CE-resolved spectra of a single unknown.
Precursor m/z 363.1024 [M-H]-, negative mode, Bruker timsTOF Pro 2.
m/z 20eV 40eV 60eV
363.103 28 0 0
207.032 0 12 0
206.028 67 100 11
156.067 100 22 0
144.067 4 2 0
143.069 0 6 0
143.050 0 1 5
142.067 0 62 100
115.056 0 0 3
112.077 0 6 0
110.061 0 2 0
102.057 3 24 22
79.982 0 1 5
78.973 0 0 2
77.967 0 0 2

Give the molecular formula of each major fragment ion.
206.028 C10H8NO2S-, 156.067 C7H10NO3-, 102.057 C4H8NO2-
Neutral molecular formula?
C17H20N2O5S
Predicted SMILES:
CC(C)(NC(=O)CCNS(=O)(=O)c1ccc2ccccc2c1)C(=O)O
